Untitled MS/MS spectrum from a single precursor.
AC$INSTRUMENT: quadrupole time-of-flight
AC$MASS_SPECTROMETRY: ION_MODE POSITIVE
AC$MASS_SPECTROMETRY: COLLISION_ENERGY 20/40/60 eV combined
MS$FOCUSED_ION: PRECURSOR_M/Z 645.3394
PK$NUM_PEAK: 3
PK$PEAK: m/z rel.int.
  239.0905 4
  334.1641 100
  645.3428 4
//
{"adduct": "[2M+Na]+", "formula": "C17H21N5O", "smiles": "c1cc(-c2noc(C34CCC3CNC4)n2)ncc1N1CCCC1"}
